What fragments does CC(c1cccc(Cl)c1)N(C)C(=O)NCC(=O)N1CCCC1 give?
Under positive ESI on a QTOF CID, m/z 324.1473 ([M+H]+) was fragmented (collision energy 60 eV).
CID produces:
Strong, >30%: m/z 77.039 103.055 139.031
Medium, 5-30%: m/z 72.081 84.081 101.035 155.082
